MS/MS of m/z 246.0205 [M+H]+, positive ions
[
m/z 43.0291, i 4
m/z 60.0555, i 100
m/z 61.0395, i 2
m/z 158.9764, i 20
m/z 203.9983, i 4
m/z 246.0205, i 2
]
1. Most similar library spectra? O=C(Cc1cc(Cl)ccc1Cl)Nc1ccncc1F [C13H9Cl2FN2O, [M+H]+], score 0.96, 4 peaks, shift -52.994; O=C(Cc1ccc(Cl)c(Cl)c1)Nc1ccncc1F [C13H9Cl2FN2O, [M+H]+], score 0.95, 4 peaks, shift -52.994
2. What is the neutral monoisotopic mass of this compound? 245.0123
3. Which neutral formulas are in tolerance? C6H10Cl2FN3O2 (-0.8 ppm), C12H4FNO4 (+3.2 ppm), C9H9Cl2N3O (+3.9 ppm), C8H9ClN3O2P (+4.6 ppm); 13 CHNOPSFCl formulas within 5 ppm
4. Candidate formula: C9H9Cl2N3O
5. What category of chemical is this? Benzenoids > Benzene and substituted derivatives > Halobenzenes
6. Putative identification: guanfacine
7. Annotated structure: NC(N)=NC(=O)Cc1c(Cl)cccc1Cl
8. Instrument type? Orbitrap ID-X
9. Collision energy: NCE 30
